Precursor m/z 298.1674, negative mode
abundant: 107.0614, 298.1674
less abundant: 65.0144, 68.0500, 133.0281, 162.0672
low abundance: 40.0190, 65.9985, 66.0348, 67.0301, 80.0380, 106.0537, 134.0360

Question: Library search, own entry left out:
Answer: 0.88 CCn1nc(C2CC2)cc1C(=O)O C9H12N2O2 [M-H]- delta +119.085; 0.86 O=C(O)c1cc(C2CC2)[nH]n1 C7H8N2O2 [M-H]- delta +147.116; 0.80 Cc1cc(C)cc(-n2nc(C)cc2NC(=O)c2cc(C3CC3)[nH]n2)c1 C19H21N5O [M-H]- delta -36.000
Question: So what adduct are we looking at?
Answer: [M-H]-
Question: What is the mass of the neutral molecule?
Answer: 299.1746
Question: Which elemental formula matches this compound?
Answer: C16H21N5O
Question: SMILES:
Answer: CCCc1nccnc1NC(=O)c1cc(C2CC2)nn1CC
Question: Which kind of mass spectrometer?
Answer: Orbitrap ID-X, MSn scans merged into one pseudo-MS2
Question: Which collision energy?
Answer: NCE 20/40/45/60 merged
